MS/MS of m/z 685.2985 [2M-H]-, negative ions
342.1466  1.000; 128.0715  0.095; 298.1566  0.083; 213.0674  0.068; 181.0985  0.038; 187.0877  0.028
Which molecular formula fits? C18H21N3O4. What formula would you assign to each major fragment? 342.1466 C18H20N3O4-; 298.1566 C17H20N3O2-; 213.0674 C12H9N2O2-; 181.0985 C9H13N2O2-; 128.0715 C6H10NO2-. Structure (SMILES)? C(=O)(O)C1CCCN(C(=O)CN(C)C(=O)c2cccc(CC#N)c2)C1. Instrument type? Bruker timsTOF Pro 2. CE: stepped 20/40/60 eV. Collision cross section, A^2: 247.0.
